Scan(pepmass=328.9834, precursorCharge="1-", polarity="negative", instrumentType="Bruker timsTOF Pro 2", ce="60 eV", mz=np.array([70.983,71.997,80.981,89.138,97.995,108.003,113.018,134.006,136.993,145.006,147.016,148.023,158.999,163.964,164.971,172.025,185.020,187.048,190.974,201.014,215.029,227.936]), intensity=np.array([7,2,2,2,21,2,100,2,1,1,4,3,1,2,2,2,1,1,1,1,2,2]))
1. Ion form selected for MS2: [M-H]-
2. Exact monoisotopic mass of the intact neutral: 329.9900
3. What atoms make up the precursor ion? C12H10ClN2O3S2-
4. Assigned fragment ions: 148.023 C8H6NS-; 147.016 C8H5NS-; 113.018 C4H5N2S-
5. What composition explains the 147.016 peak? C8H5NS-
6. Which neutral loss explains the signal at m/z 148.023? C4H4ClNO3S
7. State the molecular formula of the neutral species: C12H11ClN2O3S2
8. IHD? 8
9. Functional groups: carboxylic acid, amide, thiophene, thiazole, aryl chloride
10. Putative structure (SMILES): CC(C(=O)NCc1nc(C(=O)O)cs1)c1ccc(Cl)s1
